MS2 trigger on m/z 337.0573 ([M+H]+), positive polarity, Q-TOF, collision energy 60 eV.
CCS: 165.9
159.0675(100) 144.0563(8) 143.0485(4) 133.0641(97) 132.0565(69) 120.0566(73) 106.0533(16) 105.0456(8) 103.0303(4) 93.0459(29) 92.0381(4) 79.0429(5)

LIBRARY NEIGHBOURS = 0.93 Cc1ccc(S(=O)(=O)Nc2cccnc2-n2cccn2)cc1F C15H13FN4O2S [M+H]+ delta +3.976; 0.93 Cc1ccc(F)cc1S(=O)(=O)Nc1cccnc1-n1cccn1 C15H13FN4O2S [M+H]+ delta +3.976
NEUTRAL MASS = 336.0493
CANDIDATE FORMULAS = C9H13F5N4S2 (-0.5 ppm), C16H8N4O5 (+1.6 ppm), C9H5F5N8O (-1.9 ppm), C14H10F2N4O2S (+2.3 ppm), C16H8F4N2O2 (-6.4 ppm); 112 CHNOPSFCl formulas within 10 ppm
FORMULA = C14H10F2N4O2S
GROUPS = sulfonamide, benzene ring, pyridine, pyrazole, aryl fluoride
SMILES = O=S(=O)(Nc1cccnc1-n1cccn1)c1cc(F)cc(F)c1
